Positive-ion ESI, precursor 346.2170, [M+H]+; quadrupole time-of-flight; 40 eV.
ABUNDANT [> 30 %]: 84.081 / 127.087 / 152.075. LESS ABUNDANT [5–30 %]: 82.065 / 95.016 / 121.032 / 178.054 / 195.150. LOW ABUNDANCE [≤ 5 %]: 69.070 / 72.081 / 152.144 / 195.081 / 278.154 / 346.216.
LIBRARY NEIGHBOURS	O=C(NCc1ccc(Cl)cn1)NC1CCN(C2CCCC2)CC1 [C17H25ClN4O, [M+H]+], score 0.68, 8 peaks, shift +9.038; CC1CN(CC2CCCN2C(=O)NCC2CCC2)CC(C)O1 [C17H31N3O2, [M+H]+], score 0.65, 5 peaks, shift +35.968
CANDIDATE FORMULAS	C16H31N3O3S (+3.2 ppm), C18H29F2NO3 (-5.3 ppm), C15H30F3NO4 (-8.6 ppm), C16H28FN3O4 (+9.7 ppm); 23 CHNOPSFCl formulas within 10 ppm
FORMULA	C16H31N3O3S
GROUPS	sulfone; tertiary amine; urea; piperidine; prenyl
SMILES	CC(C)=CCN1CCC(NC(=O)N(C)C(C)CS(C)(=O)=O)CC1
NAME	3-(1-methanesulfonylpropan-2-yl)-3-methyl-1-[1-(3-methylbut-2-en-1-yl)piperidin-4-yl]urea
